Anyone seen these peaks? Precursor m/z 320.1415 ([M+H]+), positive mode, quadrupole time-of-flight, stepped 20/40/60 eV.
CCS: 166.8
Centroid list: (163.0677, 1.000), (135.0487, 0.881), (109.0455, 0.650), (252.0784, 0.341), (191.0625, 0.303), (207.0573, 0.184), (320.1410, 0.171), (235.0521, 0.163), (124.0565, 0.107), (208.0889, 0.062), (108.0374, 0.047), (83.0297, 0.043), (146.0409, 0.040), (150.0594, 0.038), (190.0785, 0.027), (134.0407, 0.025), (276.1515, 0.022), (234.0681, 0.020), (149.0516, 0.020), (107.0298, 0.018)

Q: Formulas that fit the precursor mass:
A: C9H18FN9OS (+1.0 ppm), C16H18FN3O3 (+3.1 ppm), C14H20F3N3S (+3.8 ppm); 44 CHNOPSFCl formulas within 10 ppm
Q: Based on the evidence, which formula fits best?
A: C16H18FN3O3
Q: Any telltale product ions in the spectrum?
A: 109.0455 = fluorobenzyl
Q: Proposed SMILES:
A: O=C(Cn1c(Cc2ccc(F)cc2)noc1=O)NC1CCCC1
Q: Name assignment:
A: N-cyclopentyl-2-{3-[(4-fluorophenyl)methyl]-5-oxo-4,5-dihydro-1,2,4-oxadiazol-4-yl}acetamide
